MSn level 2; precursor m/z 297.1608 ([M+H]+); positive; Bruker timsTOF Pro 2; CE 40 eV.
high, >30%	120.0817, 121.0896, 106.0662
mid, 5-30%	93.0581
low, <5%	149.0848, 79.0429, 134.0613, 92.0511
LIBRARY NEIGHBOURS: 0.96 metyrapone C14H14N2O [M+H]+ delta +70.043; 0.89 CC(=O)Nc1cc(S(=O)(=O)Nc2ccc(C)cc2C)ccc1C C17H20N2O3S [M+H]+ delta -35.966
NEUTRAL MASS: 296.1525
FORMULA: C18H20N2O2
FRAGMENTS: 121.0896 C8H11N+, 120.0817 C8H10N+, 106.0662 C7H8N+
GROUPS: amide, methoxy, benzene ring, pyridine
SMILES: COc1ccc2c(c1)CCN2C(=O)C(C)(C)c1cccnc1
